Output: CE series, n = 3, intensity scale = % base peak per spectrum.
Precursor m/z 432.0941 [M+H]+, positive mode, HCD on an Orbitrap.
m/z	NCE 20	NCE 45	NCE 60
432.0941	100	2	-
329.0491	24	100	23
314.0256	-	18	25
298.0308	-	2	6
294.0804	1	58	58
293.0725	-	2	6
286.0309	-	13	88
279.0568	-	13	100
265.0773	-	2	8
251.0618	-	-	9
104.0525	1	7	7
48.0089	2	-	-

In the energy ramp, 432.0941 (C21H20ClFN3O2S+) starts as the base peak and 279.0568 (C16H8FN2O2+) ends as it.
Q: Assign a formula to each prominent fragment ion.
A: 329.0491 C17H11ClFN2O2+, 279.0568 C16H8FN2O2+
Q: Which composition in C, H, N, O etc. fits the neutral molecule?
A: C21H19ClFN3O2S
Q: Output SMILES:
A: C(=O)(c1cnc2ccc(F)cc2c1Nc1ccc(OC)c(Cl)c1)N1CCSCC1
